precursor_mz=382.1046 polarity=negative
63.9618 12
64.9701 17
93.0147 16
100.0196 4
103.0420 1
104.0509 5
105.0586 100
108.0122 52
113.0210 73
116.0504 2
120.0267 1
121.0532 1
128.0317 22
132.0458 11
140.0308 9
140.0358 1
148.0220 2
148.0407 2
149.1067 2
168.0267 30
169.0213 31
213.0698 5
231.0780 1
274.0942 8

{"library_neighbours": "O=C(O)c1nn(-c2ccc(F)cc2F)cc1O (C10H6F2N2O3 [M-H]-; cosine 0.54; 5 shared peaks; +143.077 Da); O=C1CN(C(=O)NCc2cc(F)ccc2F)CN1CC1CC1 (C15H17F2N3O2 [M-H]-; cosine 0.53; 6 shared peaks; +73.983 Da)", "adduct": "[M-H]-", "neutral_mass": "383.1115", "formula": "C17H19F2N3O3S", "groups": "amide, aniline nitrogen, sulfonamide, benzene ring, aryl fluoride", "smiles": "c1(NCC(=O)Nc2ccc(C)c(S(=O)(=O)N(C)C)c2)cc(F)cc(F)c1", "name": "2-[(3,5-difluorophenyl)amino]-N-[3-(dimethylsulfamoyl)-4-methylphenyl]acetamide", "instrument": "Bruker timsTOF Pro 2", "collision_energy": "60 eV", "ccs": "190.9"}
